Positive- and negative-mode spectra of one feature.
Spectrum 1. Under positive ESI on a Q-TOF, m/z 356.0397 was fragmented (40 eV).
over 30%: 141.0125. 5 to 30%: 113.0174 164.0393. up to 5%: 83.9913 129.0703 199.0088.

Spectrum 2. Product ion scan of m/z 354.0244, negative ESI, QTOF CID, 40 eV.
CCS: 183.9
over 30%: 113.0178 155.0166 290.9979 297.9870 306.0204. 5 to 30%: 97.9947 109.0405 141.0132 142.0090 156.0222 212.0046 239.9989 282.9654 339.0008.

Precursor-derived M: 355.0324 from 356.0397 as [M+H]+, 355.0317 from 354.0244 as [M-H]-.
1. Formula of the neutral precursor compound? C15H15Cl2N3OS
2. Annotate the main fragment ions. from the [M+H]+ precursor, 164.0393 C10H9Cl+, 141.0125 C5H5N2OS+, 113.0174 C4H5N2S+
3. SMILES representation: CNc1nc(C(=O)N2CCc3cc(Cl)c(Cl)cc3C2C)cs1
4. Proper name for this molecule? 4-(6,7-dichloro-1-methyl-1,2,3,4-tetrahydroisoquinoline-2-carbonyl)-N-methyl-1,3-thiazol-2-amine
